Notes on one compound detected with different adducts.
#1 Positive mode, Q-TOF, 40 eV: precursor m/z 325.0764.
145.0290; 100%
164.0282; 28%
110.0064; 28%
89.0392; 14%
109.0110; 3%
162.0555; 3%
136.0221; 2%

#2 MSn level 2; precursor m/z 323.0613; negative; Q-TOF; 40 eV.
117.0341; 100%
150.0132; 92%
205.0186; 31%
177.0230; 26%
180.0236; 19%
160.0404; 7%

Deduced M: 324.0691 from 325.0764 as [M+H]+, 324.0686 from 323.0613 as [M-H]-.
Which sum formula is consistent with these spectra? C16H12N4O2S
Major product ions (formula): from the [M+H]+ precursor, 164.0282 C7H6N3S+; 145.0290 C9H5O2+; 89.0392 C7H5+
Structure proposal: O=C(NCc1nc(-c2cccs2)n[nH]1)c1cc2ccccc2o1
